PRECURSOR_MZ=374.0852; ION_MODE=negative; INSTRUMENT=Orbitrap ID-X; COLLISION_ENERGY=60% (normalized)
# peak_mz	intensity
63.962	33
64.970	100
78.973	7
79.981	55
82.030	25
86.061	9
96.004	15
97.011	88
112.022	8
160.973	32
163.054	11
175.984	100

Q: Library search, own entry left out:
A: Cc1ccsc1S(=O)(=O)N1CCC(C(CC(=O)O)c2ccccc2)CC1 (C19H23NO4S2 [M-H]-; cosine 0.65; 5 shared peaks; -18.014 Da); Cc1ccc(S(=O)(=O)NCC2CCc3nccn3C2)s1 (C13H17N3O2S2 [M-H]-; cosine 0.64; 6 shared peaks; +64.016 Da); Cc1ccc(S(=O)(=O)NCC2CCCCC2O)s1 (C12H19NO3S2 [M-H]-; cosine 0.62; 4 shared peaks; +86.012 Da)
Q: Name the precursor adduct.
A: [M-H]-
Q: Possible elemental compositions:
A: C9H20Cl2FN9S (+0.3 ppm), C14H21N3O5S2 (+0.6 ppm), C16H18N5O2PS (+1.6 ppm), C15H23ClN3O2PS (-3.3 ppm); 63 CHNOPSFCl formulas within 5 ppm
Q: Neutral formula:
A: C14H21N3O5S2
Q: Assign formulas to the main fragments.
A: 175.984 C5H6NO2S2-, 97.011 C5H5S-, 79.981 H2NO2S-, 64.970 HO2S-, 63.962 O2S-
Q: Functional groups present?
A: carboxylic acid; amide; tertiary amine; sulfonamide; piperazine; thiophene
Q: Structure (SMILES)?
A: CCNC(=O)CN1CCN(S(=O)(=O)c2cc(C(=O)O)sc2C)CC1
